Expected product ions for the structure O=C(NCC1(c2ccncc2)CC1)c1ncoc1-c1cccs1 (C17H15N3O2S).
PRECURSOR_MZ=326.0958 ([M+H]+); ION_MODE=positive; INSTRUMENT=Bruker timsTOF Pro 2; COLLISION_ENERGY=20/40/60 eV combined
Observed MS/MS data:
|mz|RA|
|---|---|
|326.0967|100|
|132.0813|60|
|177.9963|57|
|122.0062|46|
|130.0655|41|
|117.0576|37|
|150.0011|17|
|104.0500|14|
|110.9904|10|
|94.9952|8|
|195.0234|5|
|103.0544|5|
CCS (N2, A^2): 174.3
